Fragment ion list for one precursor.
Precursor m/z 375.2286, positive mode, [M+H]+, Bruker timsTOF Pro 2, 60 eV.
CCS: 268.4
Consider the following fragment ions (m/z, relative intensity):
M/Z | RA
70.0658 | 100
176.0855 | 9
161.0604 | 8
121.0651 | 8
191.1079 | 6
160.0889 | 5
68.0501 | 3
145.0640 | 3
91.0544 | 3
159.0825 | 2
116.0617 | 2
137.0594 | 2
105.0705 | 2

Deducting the [M+H]+ adduct from the precursor gives 375.2286 - 1.0073 = 374.2213 Da.
Of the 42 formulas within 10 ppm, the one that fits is C21H30N2O4 (+2.0 ppm, RDBE 8).
Given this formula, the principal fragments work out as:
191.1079 C12H15O2+, loss of C9H16N2O2
176.0855 C11H12O2+, loss of C10H19N2O2
161.0604 C10H9O2+, loss of C11H22N2O2
160.0889 C11H12O+, loss of C10H19N2O3
121.0651 C8H9O+, loss of C13H22N2O3
70.0658 C4H8N+, loss of C17H23NO4; pyrrolinium (proline/pyrrolidine immonium)
Taken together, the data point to COc1ccc(C2CCCN2C(=O)NC2C3CCOC3C2(C)C)c(OC)c1 (C21H30N2O4).
